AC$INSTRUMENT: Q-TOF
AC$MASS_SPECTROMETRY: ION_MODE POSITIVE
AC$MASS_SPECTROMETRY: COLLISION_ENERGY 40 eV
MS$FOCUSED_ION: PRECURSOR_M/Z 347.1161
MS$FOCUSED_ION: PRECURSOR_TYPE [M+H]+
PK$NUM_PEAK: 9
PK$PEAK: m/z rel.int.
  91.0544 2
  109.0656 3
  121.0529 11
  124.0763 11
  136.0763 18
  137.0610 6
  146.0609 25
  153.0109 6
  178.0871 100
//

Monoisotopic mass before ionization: 346.1084. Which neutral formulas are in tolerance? C18H19ClN2O3 (+1.2 ppm), C19H14F4N2 (-1.4 ppm), C8H17ClF2N8O3 (+2.3 ppm), C11H22O12 (-6.7 ppm), C21H15FN2O2 (-8.5 ppm); 90 CHNOPSFCl formulas within 10 ppm. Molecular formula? C18H19ClN2O3. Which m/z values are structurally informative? 91.0544 = benzyl/tropylium. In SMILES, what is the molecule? COc1ccc(CNC(=O)c2ccc(C)cc2Cl)cc1NC(C)=O.
